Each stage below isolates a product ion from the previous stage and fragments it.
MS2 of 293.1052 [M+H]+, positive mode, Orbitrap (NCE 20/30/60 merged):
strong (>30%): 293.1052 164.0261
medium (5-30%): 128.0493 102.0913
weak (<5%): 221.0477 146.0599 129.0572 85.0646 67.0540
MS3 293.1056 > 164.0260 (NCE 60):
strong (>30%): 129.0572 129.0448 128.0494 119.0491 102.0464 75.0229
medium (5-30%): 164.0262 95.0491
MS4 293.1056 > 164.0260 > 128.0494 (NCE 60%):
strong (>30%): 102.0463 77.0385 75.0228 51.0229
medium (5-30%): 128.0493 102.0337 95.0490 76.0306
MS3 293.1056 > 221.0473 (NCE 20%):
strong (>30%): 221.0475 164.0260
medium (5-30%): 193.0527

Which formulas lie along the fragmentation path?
C15H18ClN2O2+ -(C6H11NO2)-> C9H7ClN+ -(ClH)-> C9H6N+
C15H18ClN2O2+ -(C4H8O)-> C11H10ClN2O+
- Molecular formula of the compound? C15H17ClN2O2
- Give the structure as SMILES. O=C(Cc1c[nH]c2cc(Cl)ccc12)NCC1CCOC1
